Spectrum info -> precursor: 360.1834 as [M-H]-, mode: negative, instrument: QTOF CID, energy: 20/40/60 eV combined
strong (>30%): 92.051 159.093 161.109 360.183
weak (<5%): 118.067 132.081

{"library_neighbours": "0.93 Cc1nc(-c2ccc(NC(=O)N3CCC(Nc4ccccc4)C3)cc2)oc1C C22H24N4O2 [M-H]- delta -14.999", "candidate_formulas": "C21H23N5O (+1.2 ppm), C13H27N7O3S (+3.0 ppm), C13H27F4N5S (-4.6 ppm), C18H33ClNO2P (-8.5 ppm); 43 CHNOPSFCl formulas within 10 ppm", "formula": "C21H23N5O", "fragments": "161.109 C10H13N2-, 159.093 C10H11N2-, 118.067 C8H8N-, 92.051 C6H6N-", "smiles": "Cc1c(NC(=O)N2CCC(Nc3ccccc3)C2)cnn1-c1ccccc1"}
